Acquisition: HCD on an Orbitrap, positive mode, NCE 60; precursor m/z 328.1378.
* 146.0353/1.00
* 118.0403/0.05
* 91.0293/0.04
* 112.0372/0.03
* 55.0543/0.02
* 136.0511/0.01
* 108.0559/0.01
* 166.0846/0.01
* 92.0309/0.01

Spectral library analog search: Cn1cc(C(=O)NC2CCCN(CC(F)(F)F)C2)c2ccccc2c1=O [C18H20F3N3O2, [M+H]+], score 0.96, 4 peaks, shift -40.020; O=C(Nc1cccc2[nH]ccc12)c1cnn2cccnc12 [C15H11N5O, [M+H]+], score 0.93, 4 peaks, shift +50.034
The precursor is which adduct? [M+H]+
Chemical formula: C14H16F3N5O
Give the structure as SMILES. O=C(NC1CCN(CC(F)(F)F)CC1)c1cnn2ccncc12
Name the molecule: N-[1-(2,2,2-trifluoroethyl)piperidin-4-yl]pyrazolo[1,5-a]pyrazine-3-carboxamide
